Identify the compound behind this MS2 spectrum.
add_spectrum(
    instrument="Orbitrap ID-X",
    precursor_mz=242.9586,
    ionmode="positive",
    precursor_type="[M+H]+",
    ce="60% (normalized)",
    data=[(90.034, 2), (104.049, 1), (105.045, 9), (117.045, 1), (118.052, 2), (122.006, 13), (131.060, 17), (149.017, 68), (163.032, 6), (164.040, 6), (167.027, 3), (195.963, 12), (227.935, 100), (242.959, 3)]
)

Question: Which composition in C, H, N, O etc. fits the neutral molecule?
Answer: C8H7BrN2S
Question: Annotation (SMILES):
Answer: c1cc(Br)cc2[nH]c(SC)nc12
